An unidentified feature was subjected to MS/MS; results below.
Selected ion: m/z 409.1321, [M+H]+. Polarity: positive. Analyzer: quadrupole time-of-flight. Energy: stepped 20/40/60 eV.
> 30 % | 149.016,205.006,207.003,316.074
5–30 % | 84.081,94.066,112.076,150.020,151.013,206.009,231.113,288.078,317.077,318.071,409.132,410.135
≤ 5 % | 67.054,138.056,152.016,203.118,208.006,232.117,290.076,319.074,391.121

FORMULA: C23H21ClN2O3
SMILES: O=C(Nc1ccccc1)C1CCCN(C(=O)c2ccc(-c3ccccc3Cl)o2)C1
